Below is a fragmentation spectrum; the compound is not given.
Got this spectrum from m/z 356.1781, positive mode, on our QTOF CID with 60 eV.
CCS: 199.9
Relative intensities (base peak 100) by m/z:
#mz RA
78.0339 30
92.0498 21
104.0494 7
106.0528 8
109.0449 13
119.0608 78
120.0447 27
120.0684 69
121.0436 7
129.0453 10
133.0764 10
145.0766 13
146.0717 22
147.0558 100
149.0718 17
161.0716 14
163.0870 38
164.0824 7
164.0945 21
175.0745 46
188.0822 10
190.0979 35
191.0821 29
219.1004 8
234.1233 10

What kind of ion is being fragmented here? [M+H]+. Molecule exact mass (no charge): 355.1696. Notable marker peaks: 109.0449 = fluorobenzyl. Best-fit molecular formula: C20H22FN3O2. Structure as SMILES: O=C(NC1CC(c2ccccc2F)C1)c1ccc(N2CCOCC2)nc1.
